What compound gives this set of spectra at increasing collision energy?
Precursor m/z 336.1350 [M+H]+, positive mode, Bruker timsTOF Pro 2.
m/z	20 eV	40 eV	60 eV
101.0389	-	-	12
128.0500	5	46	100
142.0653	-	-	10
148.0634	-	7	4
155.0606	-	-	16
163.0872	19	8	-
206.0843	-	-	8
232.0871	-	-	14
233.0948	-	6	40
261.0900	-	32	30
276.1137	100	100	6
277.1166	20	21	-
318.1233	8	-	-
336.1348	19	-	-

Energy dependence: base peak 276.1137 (C17H14N3O+) at low CE -> 128.0500 (C9H6N+) at high CE.
1. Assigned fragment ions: 276.1137 C17H14N3O+; 232.0871 C15H10N3+; 163.0872 C9H11N2O+; 155.0606 C10H7N2+; 128.0500 C9H6N+
2. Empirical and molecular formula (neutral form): C19H17N3O3
3. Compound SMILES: COc1ccc(NC(C)=O)c(NC(=O)c2nccc3ccccc23)c1
4. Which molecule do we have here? N-(2-acetamido-5-methoxyphenyl)isoquinoline-1-carboxamide
